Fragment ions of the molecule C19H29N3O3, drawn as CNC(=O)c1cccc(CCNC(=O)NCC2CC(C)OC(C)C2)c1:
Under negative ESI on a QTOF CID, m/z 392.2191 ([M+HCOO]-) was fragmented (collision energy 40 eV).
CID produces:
DOMINANT at m/z 160.076 [C10H10NO-] / 185.129 [C9H17N2O2-].
INTERMEDIATE at m/z 177.103 [C10H13N2O-] / 103.055 [C8H7-].
MINOR at m/z 185.081.
